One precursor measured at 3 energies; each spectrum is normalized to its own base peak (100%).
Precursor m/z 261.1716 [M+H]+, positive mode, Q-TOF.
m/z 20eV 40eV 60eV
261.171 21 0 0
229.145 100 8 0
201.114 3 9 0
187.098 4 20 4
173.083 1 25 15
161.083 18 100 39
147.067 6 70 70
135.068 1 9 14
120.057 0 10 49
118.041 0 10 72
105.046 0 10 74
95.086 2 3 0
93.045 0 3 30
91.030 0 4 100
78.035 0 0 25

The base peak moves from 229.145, C13H17N4+, at the lowest energy to 91.030, C5H3N2+, at the highest.
Formula	C14H20N4O
Smiles	COCC1CCCN(c2nc(C)cc(C#N)n2)CC1
